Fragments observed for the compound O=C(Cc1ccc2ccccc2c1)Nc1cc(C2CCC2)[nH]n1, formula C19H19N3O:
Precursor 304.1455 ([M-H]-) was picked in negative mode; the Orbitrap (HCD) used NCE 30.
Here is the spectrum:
134.0359 12 C6H4N3O-
136.0879 4 C7H10N3-
141.0708 49 C11H9-
162.0670 100 C8H8N3O-
167.0501 9 C12H7O-
304.1442 6 C19H18N3O-
